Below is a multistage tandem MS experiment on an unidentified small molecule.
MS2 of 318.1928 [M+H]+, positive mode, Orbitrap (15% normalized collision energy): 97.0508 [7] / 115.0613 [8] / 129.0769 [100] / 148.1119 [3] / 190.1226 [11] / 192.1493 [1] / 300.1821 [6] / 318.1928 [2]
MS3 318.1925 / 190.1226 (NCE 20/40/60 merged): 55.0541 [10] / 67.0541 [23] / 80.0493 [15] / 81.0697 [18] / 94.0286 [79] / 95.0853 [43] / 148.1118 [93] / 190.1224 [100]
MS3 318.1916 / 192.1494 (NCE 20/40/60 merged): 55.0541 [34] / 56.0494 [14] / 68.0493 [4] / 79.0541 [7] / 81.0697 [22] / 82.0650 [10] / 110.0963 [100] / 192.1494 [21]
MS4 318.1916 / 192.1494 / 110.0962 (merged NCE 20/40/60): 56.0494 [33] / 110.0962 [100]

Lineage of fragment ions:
C16H24N5O2+, minus C4H8N4O gives C12H16NO+
{"formula": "C16H23N5O2", "smiles": "COCc1nc(NC(=O)CC2(n3cccc3)CCCCC2)n[nH]1"}
